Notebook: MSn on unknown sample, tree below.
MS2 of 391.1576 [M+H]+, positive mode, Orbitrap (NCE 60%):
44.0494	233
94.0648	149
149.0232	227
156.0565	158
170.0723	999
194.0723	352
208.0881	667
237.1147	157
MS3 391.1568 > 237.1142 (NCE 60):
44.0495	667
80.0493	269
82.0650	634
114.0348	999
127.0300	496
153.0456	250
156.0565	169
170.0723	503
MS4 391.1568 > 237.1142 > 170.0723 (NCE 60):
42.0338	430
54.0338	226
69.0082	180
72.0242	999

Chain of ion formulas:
C19H21F2N4O3+ -(C8H7FO2)-> C11H14FN4O+ -(C4H5N)-> C7H9FN3O+
{"formula": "C19H20F2N4O3", "smiles": "c1(F)ccccc1OCC(=O)N1CC2CN(c3nc(C)c(F)c(=O)[nH]3)CC2C1"}
